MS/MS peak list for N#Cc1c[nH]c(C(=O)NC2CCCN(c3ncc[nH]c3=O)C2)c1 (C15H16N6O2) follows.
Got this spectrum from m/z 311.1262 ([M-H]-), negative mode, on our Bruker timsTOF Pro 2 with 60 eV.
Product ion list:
strong (>30%): 91.0312 [C5H3N2-] 109.0283 116.0251 [C6H2N3-] 193.1095 [C9H13N4O-]
medium (5-30%): 81.0329 [C5H5O-] 110.0356 [C4H4N3O-] 122.0353 [C5H4N3O-]
weak (<5%): 89.0161 [C5HN2-] 134.0361 [C6H4N3O-] 176.0822 [C9H10N3O-]
